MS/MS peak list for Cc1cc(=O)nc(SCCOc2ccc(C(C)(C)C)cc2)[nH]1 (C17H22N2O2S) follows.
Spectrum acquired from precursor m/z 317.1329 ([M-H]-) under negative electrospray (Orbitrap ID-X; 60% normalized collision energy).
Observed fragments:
strong (>30%): 149.096 [C10H13O-]
medium (5-30%): 141.012 [C5H5N2OS-] 57.975 167.028 [C7H7N2OS-] 58.995 [C2H3S-] 109.040 [C5H5N2O-] 133.065 [C9H9O-]
weak (<5%): 125.017 [C5H5N2S-]
